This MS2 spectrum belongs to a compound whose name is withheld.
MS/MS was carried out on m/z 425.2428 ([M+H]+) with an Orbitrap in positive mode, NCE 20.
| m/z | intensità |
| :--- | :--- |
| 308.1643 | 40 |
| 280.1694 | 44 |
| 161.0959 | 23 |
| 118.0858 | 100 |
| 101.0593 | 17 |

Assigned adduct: [M+H]+. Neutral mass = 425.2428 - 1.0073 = 424.2355 Da.
formula_candidates=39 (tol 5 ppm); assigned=C25H32N2O4; error=-1.6 ppm; rdbe=11
How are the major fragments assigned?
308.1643 C20H22NO2+, loss of C5H11NO2
280.1694 C19H22NO+, loss of C6H11NO3
161.0959 C11H13O+, loss of C14H20N2O3
118.0858 C5H12NO2+, loss of C20H21NO2
101.0593 C5H9O2+, loss of C20H24N2O2
Structure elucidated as COC(=O)CCCNC(=O)C(Cc1ccccc1)NC(=O)c1ccc(C(C)(C)C)cc1; its formula is C25H32N2O4.
